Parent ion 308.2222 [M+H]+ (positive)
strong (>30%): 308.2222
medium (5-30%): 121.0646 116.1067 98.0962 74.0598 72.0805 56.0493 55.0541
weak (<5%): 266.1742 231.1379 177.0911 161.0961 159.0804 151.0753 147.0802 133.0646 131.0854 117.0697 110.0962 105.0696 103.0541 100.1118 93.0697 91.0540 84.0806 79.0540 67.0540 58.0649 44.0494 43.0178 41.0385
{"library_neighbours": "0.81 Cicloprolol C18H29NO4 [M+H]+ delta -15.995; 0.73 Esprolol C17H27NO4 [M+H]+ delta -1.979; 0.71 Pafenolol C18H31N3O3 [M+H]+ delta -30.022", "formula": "C18H29NO3", "fragments": "72.0805 C4H10N+; 56.0493 C3H6N+; 55.0541 C4H7+", "diagnostic_ions": "91.0540 = benzyl/tropylium", "name": "Levobetaxolol", "smiles": "CC(C)NCC(O)COc1ccc(CCOCC2CC2)cc1", "instrument": "Orbitrap ID-X", "collision_energy": "merged NCE 20/45/60"}
